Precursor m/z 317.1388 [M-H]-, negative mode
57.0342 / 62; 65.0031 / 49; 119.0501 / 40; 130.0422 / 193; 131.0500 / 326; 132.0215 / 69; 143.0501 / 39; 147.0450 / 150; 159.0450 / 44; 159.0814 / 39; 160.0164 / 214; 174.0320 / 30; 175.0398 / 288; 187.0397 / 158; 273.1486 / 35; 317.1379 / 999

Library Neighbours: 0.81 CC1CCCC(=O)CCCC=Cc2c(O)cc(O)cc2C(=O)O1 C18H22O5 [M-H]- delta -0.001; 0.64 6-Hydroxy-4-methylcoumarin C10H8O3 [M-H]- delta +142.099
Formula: C18H22O5
Class: Macrolides and analogues / Zearalenones
Name: Zearalenone
Smiles: CC1CCCC(=O)CCCC=Cc2cc(O)cc(O)c2C(=O)O1
Instrument: Orbitrap ID-X, MSn scans merged into one pseudo-MS2
Collision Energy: NCE 20/40/45/60 merged
